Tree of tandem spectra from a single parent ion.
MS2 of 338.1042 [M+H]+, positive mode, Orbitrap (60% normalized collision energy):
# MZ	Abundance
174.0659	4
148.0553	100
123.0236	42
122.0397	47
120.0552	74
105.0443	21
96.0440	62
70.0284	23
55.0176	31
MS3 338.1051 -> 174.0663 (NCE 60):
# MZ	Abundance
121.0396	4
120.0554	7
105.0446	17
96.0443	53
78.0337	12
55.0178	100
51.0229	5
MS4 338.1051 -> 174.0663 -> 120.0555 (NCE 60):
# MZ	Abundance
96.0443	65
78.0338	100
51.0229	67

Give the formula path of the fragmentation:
C17H13FN5O2+ -(C8H5FN2O)-> C9H8N3O+ -(C3H2O)-> C6H6N3+
1. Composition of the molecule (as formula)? C17H12FN5O2
2. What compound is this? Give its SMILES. n1c(-c2ccccn2)noc1CCc1nnc(-c2ccccc2F)o1
